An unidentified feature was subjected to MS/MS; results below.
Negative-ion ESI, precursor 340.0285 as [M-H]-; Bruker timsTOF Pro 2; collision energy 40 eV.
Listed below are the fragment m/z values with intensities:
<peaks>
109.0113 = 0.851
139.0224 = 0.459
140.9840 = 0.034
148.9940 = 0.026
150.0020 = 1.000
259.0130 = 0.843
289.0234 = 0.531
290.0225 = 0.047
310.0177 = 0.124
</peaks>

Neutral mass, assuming [M-H]-: 340.0285 + 1.0073 = 341.0358 Da.
Of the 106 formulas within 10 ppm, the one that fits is C15H13F2NO2S2 (+0.6 ppm, RDBE 9).
Explained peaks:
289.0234 C14H11NO2S2-, loss of CHF2
259.0130 C13H9NOS2-, loss of C2H3F2O
150.0020 C7H4NOS-, loss of C8H8F2OS
139.0224 C7H7OS-, loss of C8H5F2NOS
109.0113 C6H5S-, loss of C9H7F2NO2S
Annotated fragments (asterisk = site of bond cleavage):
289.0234 *Sc1ccc(NC(=O)c2cc3c(s2)CCOC3)cc1
150.0020 *Sc1ccc(NC(*)=O)cc1
139.0224 *c1cc2c(s1)CCOC2
109.0113 *Sc1ccc(*)cc1
Final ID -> O=C(Nc1ccc(SC(F)F)cc1)c1cc2c(s1)CCOC2 | C15H13F2NO2S2
